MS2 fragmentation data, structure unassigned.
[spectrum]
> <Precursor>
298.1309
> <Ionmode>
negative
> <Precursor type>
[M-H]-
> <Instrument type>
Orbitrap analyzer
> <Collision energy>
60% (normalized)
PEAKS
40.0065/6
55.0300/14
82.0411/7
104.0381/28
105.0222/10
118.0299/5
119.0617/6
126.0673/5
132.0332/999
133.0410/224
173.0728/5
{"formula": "C15H17N5O2", "smiles": "COCc1nc2n(n1)CC(Nc1nc3ccccc3o1)CC2"}
